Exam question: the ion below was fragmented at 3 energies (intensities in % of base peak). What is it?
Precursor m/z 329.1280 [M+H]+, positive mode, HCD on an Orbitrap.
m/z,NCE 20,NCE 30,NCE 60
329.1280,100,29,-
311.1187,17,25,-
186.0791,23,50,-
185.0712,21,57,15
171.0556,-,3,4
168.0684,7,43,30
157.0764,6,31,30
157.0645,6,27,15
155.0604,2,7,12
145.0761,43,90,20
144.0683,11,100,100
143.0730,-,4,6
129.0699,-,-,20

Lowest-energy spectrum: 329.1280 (C21H17N2O2+) on top. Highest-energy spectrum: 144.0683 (C9H8N2+) on top.
1. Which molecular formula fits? C21H16N2O2
2. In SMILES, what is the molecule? O=C(COc1cccc2ccccc12)Nc1cccc2cccnc12
